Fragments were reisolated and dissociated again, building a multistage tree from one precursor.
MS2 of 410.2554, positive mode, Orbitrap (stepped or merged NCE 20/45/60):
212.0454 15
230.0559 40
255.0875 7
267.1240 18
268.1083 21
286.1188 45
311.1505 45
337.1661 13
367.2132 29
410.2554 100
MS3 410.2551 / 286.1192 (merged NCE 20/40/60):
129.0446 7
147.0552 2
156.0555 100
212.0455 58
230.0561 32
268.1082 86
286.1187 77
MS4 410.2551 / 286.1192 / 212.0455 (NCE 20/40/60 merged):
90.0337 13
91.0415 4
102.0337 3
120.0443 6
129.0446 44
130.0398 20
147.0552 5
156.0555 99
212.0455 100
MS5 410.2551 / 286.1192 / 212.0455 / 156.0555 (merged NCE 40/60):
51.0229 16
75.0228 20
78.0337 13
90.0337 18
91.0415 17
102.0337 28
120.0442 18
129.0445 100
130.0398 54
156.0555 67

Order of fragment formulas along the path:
C23H32N5O2+, minus C5H18NO2 gives C18H14N4+
State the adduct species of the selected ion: [M+H]+. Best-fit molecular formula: C23H31N5O2. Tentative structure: N1(CC(C)C)CCN(C(=O)c2cc3c(=O)n(CC(C)C)c4ccccc4n3n2)CC1. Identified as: 5-(2-METHYLPROPYL)-2-[4-(2-METHYLPROPYL)PIPERAZINE-1-CARBONYL]-4H,5H-PYRAZOLO[1,5-A]QUINOXALIN-4-ONE.
